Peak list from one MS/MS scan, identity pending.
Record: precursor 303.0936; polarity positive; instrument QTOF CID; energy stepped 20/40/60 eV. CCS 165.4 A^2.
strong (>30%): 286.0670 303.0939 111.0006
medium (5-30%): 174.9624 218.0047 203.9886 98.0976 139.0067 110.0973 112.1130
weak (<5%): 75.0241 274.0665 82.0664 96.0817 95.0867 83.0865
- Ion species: [M+H]+
- Identify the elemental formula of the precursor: C13H20ClN2O2S+
- Interpret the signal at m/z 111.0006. C4H3N2S+
- Chemical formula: C13H19ClN2O2S
- Best-matching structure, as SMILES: CC1CCCN(S(=O)(=O)c2ccccc2Cl)C1CN
